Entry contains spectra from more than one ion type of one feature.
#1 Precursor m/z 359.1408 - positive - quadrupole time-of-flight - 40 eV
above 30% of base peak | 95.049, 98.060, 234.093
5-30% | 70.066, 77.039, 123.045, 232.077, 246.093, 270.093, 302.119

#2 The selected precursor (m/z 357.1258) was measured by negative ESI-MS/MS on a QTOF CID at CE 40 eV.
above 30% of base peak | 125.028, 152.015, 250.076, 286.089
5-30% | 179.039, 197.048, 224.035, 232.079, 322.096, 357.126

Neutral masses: 358.1335 from 359.1408 as [M+H]+, 358.1331 from 357.1258 as [M-H]-.
Question: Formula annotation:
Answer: C19H19FN2O4
Question: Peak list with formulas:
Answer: from the [M+H]+ precursor, 302.119 C17H17FNO3+; 234.093 C13H13FNO2+; 232.077 C13H11FNO2+; 98.060 C5H8NO+; 95.049 C6H7O+
Question: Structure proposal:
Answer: COc1ccccc1Oc1ccc(NC(=O)C2CCC(=O)NC2)cc1F
